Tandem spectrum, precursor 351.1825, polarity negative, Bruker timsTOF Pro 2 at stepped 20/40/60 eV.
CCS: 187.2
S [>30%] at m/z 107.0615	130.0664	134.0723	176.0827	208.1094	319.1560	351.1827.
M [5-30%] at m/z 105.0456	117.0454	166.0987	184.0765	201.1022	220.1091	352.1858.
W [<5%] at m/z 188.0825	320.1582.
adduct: [M-H]-
formula: C20H24N4O2
neutral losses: CH4O (methanol) to 319.1560
smiles: COC1CC(c2ncc[nH]2)N(C(=O)CCc2c[nH]c3c(C)cccc23)C1
